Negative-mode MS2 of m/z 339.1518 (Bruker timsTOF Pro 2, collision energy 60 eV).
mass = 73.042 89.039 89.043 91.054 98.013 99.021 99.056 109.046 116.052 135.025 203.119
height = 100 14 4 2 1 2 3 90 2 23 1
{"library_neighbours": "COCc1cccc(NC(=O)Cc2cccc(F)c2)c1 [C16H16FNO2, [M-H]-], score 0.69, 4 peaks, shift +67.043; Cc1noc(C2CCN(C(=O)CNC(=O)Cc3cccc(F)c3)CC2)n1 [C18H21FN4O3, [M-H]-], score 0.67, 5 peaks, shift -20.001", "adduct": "[M-H]-", "candidate_formulas": "C20H21FN2O2 (+1.1 ppm), C23H20N2O (+4.4 ppm), C15H21F5N2O (+4.9 ppm), C15H24N4O3S (+6.4 ppm); 44 CHNOPSFCl formulas within 10 ppm", "formula": "C20H21FN2O2", "fragments": "135.025 C8H4FO-, 109.046 C7H6F-, 73.042 C2H5N2O-", "rdbe": "11", "smiles": "O=C(Cc1cccc(F)c1)NCC(=O)NC1CCCc2ccccc21", "name": "2-(3-fluorophenyl)-N-{[(1,2,3,4-tetrahydronaphthalen-1-yl)carbamoyl]methyl}acetamide"}
